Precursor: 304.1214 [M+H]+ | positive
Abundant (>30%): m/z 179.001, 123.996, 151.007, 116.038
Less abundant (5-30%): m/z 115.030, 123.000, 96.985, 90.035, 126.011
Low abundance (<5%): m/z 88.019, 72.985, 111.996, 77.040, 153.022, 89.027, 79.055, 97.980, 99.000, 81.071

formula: C16H18ClN3O
smiles: c1nn2cccc(Cl)c2c1C(=O)NCC1CC1C1CCC1
instrument: Bruker timsTOF Pro 2
collision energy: 60 eV
ccs: 250.6
